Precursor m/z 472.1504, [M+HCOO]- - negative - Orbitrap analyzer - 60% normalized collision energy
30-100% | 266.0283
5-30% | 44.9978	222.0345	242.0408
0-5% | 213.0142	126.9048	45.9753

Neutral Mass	427.1517
Fragments	242.0408 C9H6F6N-; 213.0142 C8H3F6-
Formula	C18H23F6N3S
Groups	tertiary amine; benzene ring; trifluoromethyl
Smiles	CN(C)C1CCCCC1NC(=S)NCc1cc(C(F)(F)F)cc(C(F)(F)F)c1
Name	1-(3,5-Bis(trifluoromethyl)benzyl)-3-((1S,2S)-2-(dimethylamino)cyclohexyl)thiourea
